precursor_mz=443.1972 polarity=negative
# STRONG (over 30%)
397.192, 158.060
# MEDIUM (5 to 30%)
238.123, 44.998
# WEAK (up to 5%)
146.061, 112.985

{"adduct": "[M+HCOO]-", "neutral_mass": "398.1994", "formula": "C26H26N2O2", "smiles": "CC(NC(=O)C(Cc1ccccc1)Cc1ccccc1)c1ccc2c(c1)CC(=O)N2", "instrument": "Orbitrap ID-X", "collision_energy": "NCE 20"}
